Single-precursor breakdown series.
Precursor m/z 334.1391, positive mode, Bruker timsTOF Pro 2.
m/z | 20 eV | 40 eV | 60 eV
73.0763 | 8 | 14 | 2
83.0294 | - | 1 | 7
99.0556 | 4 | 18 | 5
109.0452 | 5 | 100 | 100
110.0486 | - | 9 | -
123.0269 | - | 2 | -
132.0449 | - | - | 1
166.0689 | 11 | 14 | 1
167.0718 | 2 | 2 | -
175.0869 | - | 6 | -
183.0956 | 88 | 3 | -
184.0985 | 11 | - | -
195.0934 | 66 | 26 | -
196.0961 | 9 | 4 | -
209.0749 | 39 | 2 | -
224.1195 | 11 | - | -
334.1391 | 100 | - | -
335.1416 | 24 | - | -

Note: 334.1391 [C17H21FN3OS+] is the top peak at low CE, replaced by 109.0452 [C7H6F+] once the energy is high.
1. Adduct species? [M+H]+
2. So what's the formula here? C17H20FN3OS
3. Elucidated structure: O=C(NCCN1CCc2sccc2C1)NCc1ccc(F)cc1
